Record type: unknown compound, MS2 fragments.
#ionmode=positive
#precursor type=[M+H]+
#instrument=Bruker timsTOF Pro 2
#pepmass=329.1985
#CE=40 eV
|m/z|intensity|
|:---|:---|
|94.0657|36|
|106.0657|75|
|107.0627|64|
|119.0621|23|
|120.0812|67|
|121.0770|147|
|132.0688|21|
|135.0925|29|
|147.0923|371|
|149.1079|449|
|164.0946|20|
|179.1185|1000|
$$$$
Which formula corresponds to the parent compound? C18H24N4O2. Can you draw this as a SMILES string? COCCn1ncc2c1C(NC(=O)c1[nH]ccc1C1CC1)CCC2.
